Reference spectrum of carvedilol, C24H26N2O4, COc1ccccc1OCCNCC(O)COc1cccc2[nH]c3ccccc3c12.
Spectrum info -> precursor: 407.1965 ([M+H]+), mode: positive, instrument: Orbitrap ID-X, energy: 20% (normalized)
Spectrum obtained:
(44.0496 0.03)(C2H6N+)  (56.0495 0.03)(C3H6N+)  (58.0651 0.02)(C3H8N+)  (86.0602 0.03)(C4H8NO+)  (100.0757 0.35)(C5H10NO+)  (151.0756 0.03)(C9H11O2+)  (180.1023 0.13)(C10H14NO2+)  (184.0760 0.03)(C12H10NO+)  (196.0759 0.07)(C13H10NO+)  (206.1181 0.11)(C12H16NO2+)  (210.0918 0.04)(C14H12NO+)  (222.0919 0.45)(C15H12NO+)  (224.1287 0.82)(C12H18NO3+)  (240.1031 0.02)(C15H14NO2+)  (283.1449 0.50)(C17H19N2O2+)  (407.1970 1.00)(C24H27N2O4+)
